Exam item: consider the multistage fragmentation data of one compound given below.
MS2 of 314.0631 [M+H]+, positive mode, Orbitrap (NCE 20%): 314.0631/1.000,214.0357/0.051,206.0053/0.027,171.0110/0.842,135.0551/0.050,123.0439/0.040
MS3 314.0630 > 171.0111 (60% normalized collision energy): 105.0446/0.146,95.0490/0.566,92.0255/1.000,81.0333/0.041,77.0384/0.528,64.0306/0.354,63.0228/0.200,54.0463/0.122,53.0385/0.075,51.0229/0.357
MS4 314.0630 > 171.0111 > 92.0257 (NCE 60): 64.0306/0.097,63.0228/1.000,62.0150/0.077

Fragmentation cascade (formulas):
C12H16N3O3S2+ -(C5H9N3S)-> C7H7O3S+ -(CH3O2S)-> C6H4O+
1. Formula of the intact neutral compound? C12H15N3O3S2
2. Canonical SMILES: COc1ccc(S(=O)(=O)Nc2nnc(C(C)C)s2)cc1
